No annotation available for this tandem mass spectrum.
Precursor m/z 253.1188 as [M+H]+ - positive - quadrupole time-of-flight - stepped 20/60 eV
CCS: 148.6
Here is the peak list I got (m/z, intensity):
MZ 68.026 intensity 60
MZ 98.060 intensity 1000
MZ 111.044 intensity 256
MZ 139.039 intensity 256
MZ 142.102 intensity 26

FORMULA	C12H16N2O4
SMILES	COC(=O)c1ccc(CNC(=O)CC2(N)CC2)o1
NAME	methyl 5-{[2-(1-aminocyclopropyl)acetamido]methyl}furan-2-carboxylate
